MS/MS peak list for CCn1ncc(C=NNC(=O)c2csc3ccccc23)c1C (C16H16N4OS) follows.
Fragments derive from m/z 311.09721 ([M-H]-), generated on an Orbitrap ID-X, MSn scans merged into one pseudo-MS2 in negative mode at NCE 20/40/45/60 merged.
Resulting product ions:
41.99815 (28, CNO-), 56.98030 (35), 106.04109 (20, C5H4N3-), 133.01161 (100, C8H5S-), 174.00177 (19, C9H4NOS-), 311.09485 (23)
